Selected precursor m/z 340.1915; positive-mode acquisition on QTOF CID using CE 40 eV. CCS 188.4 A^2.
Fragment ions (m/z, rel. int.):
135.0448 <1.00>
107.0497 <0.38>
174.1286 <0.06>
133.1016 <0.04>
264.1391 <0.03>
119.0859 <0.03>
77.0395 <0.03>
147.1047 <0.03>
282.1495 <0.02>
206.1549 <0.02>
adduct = [M+H]+
formula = C21H25NO3
smiles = Cc1ccc(C)c(C2CN(Cc3ccc(C(=O)O)cc3)C(C)CO2)c1
